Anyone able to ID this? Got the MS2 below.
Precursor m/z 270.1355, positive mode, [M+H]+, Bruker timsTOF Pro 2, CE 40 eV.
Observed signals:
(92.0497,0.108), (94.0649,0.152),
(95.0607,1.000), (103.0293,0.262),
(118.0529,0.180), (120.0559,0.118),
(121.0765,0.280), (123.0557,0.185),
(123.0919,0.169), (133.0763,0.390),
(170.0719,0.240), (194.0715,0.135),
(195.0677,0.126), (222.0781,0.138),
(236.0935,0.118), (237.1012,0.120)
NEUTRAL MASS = 269.1277
FRAGMENTS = 133.0763 C8H9N2+; 121.0765 C7H9N2+; 95.0607 C5H7N2+
FORMULA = C14H15N5O
RDBE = 10
GROUPS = nitrile, pyridine, pyrazole
SMILES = Cn1cc(C2OCCC2Nc2cc(C#N)ccn2)cn1
